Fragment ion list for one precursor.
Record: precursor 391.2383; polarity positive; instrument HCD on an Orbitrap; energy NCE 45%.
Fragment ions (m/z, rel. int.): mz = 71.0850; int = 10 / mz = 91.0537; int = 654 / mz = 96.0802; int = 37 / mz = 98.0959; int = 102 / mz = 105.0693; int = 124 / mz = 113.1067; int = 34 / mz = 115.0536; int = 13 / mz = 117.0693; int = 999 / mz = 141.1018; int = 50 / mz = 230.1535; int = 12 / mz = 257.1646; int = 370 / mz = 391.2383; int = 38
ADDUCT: [M+H]+
FRAGMENTS: 257.1646 C16H21N2O+; 117.0693 C9H9+; 105.0693 C8H9+; 98.0959 C6H12N+; 91.0537 C7H7+
DIAGNOSTIC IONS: 91.0537 = benzyl/tropylium
FORMULA: C25H30N2O2
RDBE: 12
SMILES: CCC(CC)(C1=NC(Cc2ccccc2)CO1)C1=NC(Cc2ccccc2)CO1
